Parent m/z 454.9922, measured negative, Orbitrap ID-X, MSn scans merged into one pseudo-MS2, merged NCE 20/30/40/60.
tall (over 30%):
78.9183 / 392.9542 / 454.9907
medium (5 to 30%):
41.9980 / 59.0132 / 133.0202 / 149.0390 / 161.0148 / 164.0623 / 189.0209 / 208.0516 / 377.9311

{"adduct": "[M-H]-", "formula": "C17H15BrClFN4O3", "fragments": "392.9542 C15H8BrClFN4O-; 164.0623 C8H7FN3-; 78.9183 Br-; 59.0132 C2H3O2-; 41.9980 CNO-", "class": "Benzimidazoles", "smiles": "Cn1cnc2c(F)c(Nc3ccc(Br)cc3Cl)c(C(=O)NOCCO)cc21", "name": "Selumetinib"}
